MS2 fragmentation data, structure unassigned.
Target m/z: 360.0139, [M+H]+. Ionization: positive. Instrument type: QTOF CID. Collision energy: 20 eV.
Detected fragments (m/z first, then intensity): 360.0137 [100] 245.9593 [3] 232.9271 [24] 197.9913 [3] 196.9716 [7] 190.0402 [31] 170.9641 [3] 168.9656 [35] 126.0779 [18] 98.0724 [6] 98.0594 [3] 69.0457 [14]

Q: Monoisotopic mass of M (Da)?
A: 359.0052
Q: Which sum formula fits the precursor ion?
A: C11H15BrN5O2S+
Q: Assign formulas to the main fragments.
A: 232.9271 C7H6BrO2S+, 190.0402 C4H8N5O2S+, 168.9656 C7H6Br+
Q: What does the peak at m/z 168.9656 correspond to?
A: C7H6Br+
Q: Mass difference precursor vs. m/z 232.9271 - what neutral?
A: C4H9N5
Q: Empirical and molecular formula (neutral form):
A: C11H14BrN5O2S
Q: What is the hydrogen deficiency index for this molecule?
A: 7
Q: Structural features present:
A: sulfonamide; benzene ring; aryl bromide
Q: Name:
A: 5-bromo-N,2-dimethyl-N-[(2-methyl-2H-1,2,3,4-tetrazol-5-yl)methyl]benzene-1-sulfonamide
Q: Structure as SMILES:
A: Cc1ccc(Br)cc1S(=O)(=O)N(C)Cc1nnn(C)n1
